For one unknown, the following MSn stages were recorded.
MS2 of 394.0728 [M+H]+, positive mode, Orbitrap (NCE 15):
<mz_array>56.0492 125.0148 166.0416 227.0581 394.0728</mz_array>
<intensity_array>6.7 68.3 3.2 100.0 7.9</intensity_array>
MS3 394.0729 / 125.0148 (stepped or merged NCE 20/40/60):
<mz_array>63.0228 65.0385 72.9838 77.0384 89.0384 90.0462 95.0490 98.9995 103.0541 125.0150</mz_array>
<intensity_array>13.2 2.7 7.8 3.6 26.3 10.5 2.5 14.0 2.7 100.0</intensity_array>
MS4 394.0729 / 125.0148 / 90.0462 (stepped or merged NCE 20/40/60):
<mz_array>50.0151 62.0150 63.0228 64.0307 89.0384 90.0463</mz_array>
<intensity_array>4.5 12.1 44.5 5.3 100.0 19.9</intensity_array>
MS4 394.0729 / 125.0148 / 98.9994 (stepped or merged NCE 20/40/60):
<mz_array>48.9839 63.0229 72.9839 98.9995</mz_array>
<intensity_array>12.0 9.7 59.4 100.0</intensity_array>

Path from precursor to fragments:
C18H18Cl2N3O3+, minus C11H12ClN3O3 gives C7H6Cl+, minus Cl gives C7H6+
C18H18Cl2N3O3+, minus C11H12ClN3O3 gives C7H6Cl+, minus C2H2 gives C5H4Cl+
FORMULA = C18H17Cl2N3O3
SMILES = O=C(NCc1ccc(Cl)cc1)NCC1CN(c2ccc(Cl)cc2)C(=O)O1
